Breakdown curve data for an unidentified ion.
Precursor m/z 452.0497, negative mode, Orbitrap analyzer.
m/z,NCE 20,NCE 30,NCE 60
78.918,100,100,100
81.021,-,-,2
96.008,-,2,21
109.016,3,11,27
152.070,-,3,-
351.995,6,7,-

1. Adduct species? [M-H]-
2. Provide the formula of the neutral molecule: C23H20BrNO4
3. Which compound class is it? Aryltetralin lignans
4. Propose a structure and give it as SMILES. CC(C)C(C(=O)O)N1C(=O)C2C3c4ccccc4C(Br)(c4ccccc43)C2C1=O
